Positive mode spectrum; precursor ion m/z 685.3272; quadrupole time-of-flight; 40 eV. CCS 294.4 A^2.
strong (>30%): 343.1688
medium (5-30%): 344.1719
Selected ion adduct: [2M+H]+. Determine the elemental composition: C17H19FN6O.
